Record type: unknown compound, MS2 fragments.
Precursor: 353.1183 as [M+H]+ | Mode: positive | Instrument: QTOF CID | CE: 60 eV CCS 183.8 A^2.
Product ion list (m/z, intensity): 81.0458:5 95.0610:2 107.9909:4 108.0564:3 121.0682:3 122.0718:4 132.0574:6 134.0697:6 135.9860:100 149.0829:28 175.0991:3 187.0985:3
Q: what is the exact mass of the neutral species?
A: 352.1106
Q: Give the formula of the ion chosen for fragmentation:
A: C17H17N6OS+
Q: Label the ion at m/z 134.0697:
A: C7H8N3+
Q: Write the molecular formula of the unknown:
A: C17H16N6OS
Q: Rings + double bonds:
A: 13
Q: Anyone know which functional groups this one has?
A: amide; aniline nitrogen; nitrile; pyrrolidine; thiophene; imidazole
Q: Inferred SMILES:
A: Cc1cn2nc(NC3CCN(C(=O)c4sccc4C#N)C3)ccc2n1
